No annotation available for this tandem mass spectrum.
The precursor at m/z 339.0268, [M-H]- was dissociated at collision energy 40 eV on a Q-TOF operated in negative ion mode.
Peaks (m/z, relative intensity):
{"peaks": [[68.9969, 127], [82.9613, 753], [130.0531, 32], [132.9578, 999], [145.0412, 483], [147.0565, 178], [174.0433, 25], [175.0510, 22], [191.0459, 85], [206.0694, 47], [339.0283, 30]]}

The [M-H]- assignment implies a neutral mass of 339.0268 + 1.0073 = 340.0341 Da.
Candidates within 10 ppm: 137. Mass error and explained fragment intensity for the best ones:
C11H11F3N2O5S 0.0 ppm, 100%
C8H14FN6O2PS2 -0.2 ppm, 100%
C7H16ClF2N4O3PS +1.0 ppm, 100%
Tie-break: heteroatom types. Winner C11H11F3N2O5S (0.0 ppm, RDBE 6); runner-up C8H14FN6O2PS2 needs more element kinds.
With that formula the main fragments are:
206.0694 C10H10N2O3-, loss of CF3O2S
147.0565 C8H7N2O-, loss of C3H3F3O4S
145.0412 C8H5N2O-, loss of C3H5F3O4S
132.9578 CF3O2S-, loss of C10H10N2O3
68.9969 CF3-, loss of C10H10N2O5S
Record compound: methyl 2-{[2-(trifluoromethanesulfonamido)phenyl]formamido}acetate [C11H11F3N2O5S] COC(=O)CNC(=O)c1ccccc1NS(=O)(=O)C(F)(F)F
